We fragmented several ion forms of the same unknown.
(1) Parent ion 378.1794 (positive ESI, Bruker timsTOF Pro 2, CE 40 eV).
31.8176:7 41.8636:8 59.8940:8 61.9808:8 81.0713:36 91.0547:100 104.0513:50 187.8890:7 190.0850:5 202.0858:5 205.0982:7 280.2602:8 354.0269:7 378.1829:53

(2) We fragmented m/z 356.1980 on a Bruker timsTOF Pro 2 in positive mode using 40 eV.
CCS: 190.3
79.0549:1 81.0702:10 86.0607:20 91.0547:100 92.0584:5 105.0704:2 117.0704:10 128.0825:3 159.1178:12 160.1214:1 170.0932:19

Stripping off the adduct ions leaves 355.1902 from 378.1794 as [M+Na]+; 355.1907 from 356.1980 as [M+H]+.
formula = C20H25N3O3
fragments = from the [M+Na]+ precursor, 190.0850 C9H13NNaO2+; 104.0513 C7H6N+; 91.0547 C7H7+; 81.0713 C6H9+
smiles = Cc1nc(C2CN(C(=O)C3CCC(c4ccccc4)CC3)CCO2)no1
